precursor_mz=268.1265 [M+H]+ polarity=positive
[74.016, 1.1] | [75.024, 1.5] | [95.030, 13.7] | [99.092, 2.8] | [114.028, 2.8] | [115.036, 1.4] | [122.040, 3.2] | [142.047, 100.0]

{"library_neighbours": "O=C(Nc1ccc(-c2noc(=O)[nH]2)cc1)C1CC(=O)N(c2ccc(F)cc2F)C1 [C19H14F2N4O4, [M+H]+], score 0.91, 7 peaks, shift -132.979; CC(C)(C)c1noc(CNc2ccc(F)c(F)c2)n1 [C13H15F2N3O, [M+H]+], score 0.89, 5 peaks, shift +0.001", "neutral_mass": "267.1183", "candidate_formulas": "C15H19ClFN (+0.8 ppm), C8H21N5OS2 (+1.8 ppm), C13H15F2N3O (+3.4 ppm); 14 CHNOPSFCl formulas within 10 ppm", "formula": "C13H15F2N3O", "fragments": "142.047 C7H6F2N+; 122.040 C7H5FN+", "smiles": "CCN(CCC#N)C(=O)CNc1cc(F)ccc1F", "instrument": "Bruker timsTOF Pro 2", "collision_energy": "40 eV", "ccs": "157.3"}
